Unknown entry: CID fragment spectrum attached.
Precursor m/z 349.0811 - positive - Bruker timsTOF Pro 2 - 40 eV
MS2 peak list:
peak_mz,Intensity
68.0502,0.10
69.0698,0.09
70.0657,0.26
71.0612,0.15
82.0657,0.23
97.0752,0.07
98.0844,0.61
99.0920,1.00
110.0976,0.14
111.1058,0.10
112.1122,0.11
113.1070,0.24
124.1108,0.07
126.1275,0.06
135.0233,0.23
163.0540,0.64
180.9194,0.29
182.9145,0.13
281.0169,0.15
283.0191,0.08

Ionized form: [M+H]+. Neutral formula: C14H21ClN2O2S2. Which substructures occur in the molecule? tertiary amine, sulfonamide, thiophene, aryl chloride. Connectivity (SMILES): O=S(=O)(c1ccc(Cl)s1)N1CCCN(CC2CCC2)CC1. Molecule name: 1-[(5-chlorothiophen-2-yl)sulfonyl]-4-(cyclobutylmethyl)-1,4-diazepane.
